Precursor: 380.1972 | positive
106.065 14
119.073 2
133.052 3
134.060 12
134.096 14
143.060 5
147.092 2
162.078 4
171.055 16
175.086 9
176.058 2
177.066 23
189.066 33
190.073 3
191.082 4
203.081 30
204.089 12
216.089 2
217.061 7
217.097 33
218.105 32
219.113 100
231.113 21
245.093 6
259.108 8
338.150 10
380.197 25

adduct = [M+H]+
formula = C22H25N3O3
groups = amide; benzene ring; imidazole
smiles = CCc1ccc(NC(=O)Cn2c(C(C)C)nc3cc4c(cc32)OCCO4)cc1
instrument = Orbitrap ID-X
collision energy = NCE 60%
